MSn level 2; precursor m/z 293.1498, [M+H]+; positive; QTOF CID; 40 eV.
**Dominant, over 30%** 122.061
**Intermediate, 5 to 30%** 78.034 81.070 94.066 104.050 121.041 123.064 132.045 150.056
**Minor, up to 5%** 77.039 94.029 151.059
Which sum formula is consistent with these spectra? C15H20N2O4
Enter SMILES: CCOc1cccnc1C(=O)NC1CCC(C(=O)O)CC1
